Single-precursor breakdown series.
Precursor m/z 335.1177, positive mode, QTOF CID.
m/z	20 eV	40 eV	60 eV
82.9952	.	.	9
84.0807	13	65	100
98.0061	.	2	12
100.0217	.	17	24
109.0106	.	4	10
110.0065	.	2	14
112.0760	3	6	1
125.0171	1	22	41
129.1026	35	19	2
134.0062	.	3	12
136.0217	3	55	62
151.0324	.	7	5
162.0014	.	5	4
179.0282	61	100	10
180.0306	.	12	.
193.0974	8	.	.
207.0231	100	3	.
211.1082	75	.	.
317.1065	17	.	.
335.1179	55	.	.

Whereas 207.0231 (C9H7N2O2S+) is the most intense fragment under gentle conditions, 84.0807 (C5H10N+) prevails under harsh ones.
ADDUCT: [M+H]+
FRAGMENTS: 317.1065 C15H17N4O2S+, 207.0231 C9H7N2O2S+, 179.0282 C8H7N2OS+, 129.1026 C6H13N2O+, 125.0171 C5H5N2S+, 84.0807 C5H10N+
FORMULA: C15H18N4O3S
SMILES: O=C(CCc1nc(-c2ccsc2)no1)NC1CCCCNC1=O
